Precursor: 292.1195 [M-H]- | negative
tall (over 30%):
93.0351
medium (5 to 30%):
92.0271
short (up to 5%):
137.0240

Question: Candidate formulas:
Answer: C15H19NO5 (+1.5 ppm), C16H20FNOS (+6.2 ppm), C15H20ClN3O (-9.3 ppm); 22 CHNOPSFCl formulas within 10 ppm
Question: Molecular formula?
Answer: C15H19NO5
Question: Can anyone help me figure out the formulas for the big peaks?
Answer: 137.0240 C7H5O3-, 93.0351 C6H5O-, 92.0271 C6H4O-
Question: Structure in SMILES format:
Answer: O=C(O)c1ccc(OCCNC(=O)C2CCOCC2)cc1
Question: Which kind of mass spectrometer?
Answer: Bruker timsTOF Pro 2
Question: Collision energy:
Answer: 40 eV
Question: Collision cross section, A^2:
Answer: 168.9
